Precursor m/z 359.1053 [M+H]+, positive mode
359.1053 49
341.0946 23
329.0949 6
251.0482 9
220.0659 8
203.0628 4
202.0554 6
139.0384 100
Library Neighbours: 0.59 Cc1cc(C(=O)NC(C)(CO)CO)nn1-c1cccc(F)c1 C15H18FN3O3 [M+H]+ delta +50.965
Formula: C18H18N2O4S
Fragments: 341.0946 C18H17N2O3S+, 329.0949 C17H17N2O3S+, 251.0482 C11H11N2O3S+, 220.0659 C11H12N2OS+, 203.0628 C11H11N2S+, 202.0554 C11H10N2S+, 139.0384 C7H7O3+
Smiles: COC(=O)c1ccc(CSc2ncc(CO)n2Cc2ccccc2)o1
Instrument: Orbitrap ID-X
Collision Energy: NCE 20
